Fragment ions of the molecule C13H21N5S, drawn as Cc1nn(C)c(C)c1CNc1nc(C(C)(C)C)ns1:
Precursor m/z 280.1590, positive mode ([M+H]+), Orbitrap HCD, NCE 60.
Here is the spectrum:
peak_mz;Relative
56.0492;0.18
82.0648;0.05
96.0804;0.03
123.0913;1.00
